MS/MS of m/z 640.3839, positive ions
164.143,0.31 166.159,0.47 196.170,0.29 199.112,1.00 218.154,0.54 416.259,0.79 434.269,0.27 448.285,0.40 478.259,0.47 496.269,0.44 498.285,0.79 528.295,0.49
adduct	[M+H]+
formula	C37H53NO8
fragments	528.295 C30H42NO7+; 498.285 C29H40NO6+; 218.154 C14H20NO+
class	Macrolides and analogues / Milbemycins
name	Moxidectin
smiles	C1C(C)=CCC2CC(CC3(CC(=NOC)C(C)C(C(C)=CC(C)C)O3)O2)OC(=O)C2C=C(C)C(O)C3OCC(=CC=CC1C)C23O
instrument	Orbitrap ID-X
collision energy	NCE 15
